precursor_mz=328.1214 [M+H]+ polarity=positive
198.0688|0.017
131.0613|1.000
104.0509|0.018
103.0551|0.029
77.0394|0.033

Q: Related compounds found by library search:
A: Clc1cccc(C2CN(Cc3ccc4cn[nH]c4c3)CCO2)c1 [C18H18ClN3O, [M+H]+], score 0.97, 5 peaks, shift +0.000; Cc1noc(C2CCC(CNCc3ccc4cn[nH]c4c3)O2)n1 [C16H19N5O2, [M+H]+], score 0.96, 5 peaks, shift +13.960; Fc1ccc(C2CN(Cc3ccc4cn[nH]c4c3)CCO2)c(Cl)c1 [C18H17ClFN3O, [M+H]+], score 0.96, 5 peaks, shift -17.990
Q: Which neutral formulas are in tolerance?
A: C18H18ClN3O (+0.9 ppm), C16H17N5OS (-3.8 ppm), C15H22ClN3OS (-9.4 ppm); 48 CHNOPSFCl formulas within 10 ppm
Q: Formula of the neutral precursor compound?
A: C18H18ClN3O
Q: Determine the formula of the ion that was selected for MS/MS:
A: C18H19ClN3O+
Q: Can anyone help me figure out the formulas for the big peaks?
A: 131.0613 C8H7N2+; 77.0394 C6H5+
Q: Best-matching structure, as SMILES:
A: Clc1ccc(C2CN(Cc3ccc4cn[nH]c4c3)CCO2)cc1
Q: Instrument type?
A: Bruker timsTOF Pro 2
Q: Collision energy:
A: 40 eV
Q: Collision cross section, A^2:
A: 184.2
